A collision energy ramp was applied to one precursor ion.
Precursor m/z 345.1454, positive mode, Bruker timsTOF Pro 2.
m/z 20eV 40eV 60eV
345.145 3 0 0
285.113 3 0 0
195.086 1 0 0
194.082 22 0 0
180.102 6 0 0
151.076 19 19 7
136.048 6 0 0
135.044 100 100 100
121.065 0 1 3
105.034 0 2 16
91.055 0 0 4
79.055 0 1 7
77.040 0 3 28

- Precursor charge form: [M+H]+
- Neutral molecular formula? C18H20N2O5
- Can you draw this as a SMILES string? O1COc2cc(CNC(=O)NCc3cc(OC)cc(OC)c3)ccc21
